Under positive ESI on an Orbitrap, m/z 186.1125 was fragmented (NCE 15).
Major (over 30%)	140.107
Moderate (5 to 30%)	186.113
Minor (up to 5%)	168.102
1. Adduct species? [M+H]+
2. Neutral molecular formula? C9H15NO3
3. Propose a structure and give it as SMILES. CC(C)C(C(=O)O)N1CCCC1=O
